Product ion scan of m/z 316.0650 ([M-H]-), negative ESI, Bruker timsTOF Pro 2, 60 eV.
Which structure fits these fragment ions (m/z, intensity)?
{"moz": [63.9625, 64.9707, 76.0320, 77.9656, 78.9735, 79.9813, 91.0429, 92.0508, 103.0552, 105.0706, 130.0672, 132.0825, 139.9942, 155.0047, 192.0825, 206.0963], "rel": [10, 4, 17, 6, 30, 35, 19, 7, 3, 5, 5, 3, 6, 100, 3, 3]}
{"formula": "C16H15NO4S", "smiles": "O=C(O)c1ccc(S(=O)(=O)NCC2Cc3ccccc32)cc1"}
